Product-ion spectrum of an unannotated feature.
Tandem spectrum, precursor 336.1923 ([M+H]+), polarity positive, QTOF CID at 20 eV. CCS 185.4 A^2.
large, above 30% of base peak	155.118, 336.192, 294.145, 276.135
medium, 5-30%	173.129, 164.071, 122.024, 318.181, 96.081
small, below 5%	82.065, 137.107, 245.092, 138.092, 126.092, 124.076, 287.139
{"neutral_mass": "335.1845", "precursor_ion": "C17H26N3O4+", "fragments": "294.145 C14H20N3O4+, 276.135 C14H18N3O3+, 155.118 C8H15N2O+", "neutral_losses": "C3H6 (propene) to 294.145", "formula": "C17H25N3O4", "rdbe": "7", "groups": "amide; alcohol; pyridine; piperidine", "smiles": "CNC(=O)CC1(O)CCCN(C(=O)c2ccc(OC(C)C)nc2)C1", "name": "2-{3-hydroxy-1-[6-(propan-2-yloxy)pyridine-3-carbonyl]piperidin-3-yl}-N-methylacetamide"}
